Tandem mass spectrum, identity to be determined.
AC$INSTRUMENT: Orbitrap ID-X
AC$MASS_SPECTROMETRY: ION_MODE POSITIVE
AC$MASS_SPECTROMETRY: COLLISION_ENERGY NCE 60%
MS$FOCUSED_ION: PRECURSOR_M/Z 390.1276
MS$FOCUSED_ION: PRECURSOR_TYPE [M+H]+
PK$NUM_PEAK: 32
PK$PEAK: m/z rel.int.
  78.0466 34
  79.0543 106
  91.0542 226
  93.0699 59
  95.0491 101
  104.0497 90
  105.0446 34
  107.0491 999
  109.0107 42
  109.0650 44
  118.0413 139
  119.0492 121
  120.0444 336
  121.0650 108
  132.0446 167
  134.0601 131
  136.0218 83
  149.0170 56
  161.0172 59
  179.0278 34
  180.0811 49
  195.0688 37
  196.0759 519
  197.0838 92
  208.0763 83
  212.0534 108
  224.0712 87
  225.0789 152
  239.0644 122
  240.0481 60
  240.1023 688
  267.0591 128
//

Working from [M+H]+: M = 390.1276 - 1.0073 = 389.1203 Da.
Formula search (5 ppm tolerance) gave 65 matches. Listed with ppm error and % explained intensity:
C13H21FN7O2PS +1.1 ppm, 100%
C22H19N3O2S +1.4 ppm, 100%
C19H20FN3O3S -1.6 ppm, 100%
C12H17F2N9O2S +2.4 ppm, 100%
Parsimony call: C22H19N3O2S (+1.4 ppm, RDBE 15) beats C19H20FN3O3S, which covers the fragments equally but needs more heteroatom kinds.
Annotated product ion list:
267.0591 C15H11N2OS+, loss of C7H9NO
161.0172 C8H5N2S+, loss of C14H15NO2
109.0650 C7H9O+, loss of C15H11N3OS
107.0491 C7H7O+, loss of C15H13N3OS
95.0491 C6H7O+, loss of C16H13N3OS
91.0542 C7H7+, loss of C15H13N3O2S
79.0543 C6H7+, loss of C16H13N3O2S
78.0466 C6H6+, loss of C16H14N3O2S
Give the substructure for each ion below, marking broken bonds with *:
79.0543 *c1ccccc1
78.0466 *c1ccccc1
Conclusion: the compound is c1(=Nc2ccccc2)nc(-c2ccccc2OC)n(-c2ccccc2OC)s1, formula C22H19N3O2S.
